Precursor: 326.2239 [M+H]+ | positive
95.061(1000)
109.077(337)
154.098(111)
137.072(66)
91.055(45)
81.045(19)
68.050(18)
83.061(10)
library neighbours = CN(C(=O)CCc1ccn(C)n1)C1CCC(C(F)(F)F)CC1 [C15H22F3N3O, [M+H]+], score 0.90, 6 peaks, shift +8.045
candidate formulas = C20H27N3O (+3.7 ppm), C10H25F2N9O (+5.0 ppm), C13H24FN9 (+8.5 ppm); 14 CHNOPSFCl formulas within 10 ppm
formula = C20H27N3O
precursor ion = C20H28N3O+
fragments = 154.098 C7H12N3O+; 137.072 C7H9N2O+; 109.077 C6H9N2+; 95.061 C5H7N2+; 91.055 C7H7+
name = N-(1-benzylcyclohexyl)-3-(1-methyl-1H-imidazol-5-yl)propanamide
smiles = Cn1cncc1CCC(=O)NC1(Cc2ccccc2)CCCCC1
instrument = Bruker timsTOF Pro 2
collision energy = 60 eV
ccs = 182.8
